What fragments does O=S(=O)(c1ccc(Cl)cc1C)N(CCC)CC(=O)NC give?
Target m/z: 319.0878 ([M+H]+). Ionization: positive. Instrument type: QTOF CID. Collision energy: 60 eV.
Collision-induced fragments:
125.016 = 100 [C7H6Cl+], 99.000 = 26, 90.046 = 19 [C7H6+], 89.039 = 55 [C7H5+], 72.081 = 14 [C4H10N+]
